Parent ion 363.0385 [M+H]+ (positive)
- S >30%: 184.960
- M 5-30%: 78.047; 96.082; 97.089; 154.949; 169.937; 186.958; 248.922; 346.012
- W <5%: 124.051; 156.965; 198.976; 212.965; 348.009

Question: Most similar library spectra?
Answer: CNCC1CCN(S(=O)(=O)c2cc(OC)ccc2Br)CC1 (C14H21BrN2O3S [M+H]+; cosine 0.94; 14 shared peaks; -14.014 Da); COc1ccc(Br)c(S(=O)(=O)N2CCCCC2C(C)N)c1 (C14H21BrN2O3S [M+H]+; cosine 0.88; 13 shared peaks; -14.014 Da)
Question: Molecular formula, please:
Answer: C13H19BrN2O3S
Question: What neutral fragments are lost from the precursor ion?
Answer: H3N (ammonia) to 346.012
Question: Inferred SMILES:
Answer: COc1ccc(Br)c(S(=O)(=O)N2CCC(CN)CC2)c1
Question: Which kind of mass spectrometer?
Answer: Bruker timsTOF Pro 2
Question: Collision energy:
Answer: 40 eV
